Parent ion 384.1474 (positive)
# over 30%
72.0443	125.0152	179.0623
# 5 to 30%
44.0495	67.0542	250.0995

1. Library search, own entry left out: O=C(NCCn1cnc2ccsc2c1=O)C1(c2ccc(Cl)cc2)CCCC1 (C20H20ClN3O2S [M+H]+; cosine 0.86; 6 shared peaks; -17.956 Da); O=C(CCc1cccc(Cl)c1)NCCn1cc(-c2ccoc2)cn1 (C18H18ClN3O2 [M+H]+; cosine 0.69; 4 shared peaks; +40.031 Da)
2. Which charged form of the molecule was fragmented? [M+H]+
3. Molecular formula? C21H22ClN3O2
4. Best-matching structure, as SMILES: O=C(NCCn1cc(-c2ccco2)cn1)C1(c2ccc(Cl)cc2)CCCC1
5. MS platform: Orbitrap ID-X
6. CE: NCE 60%
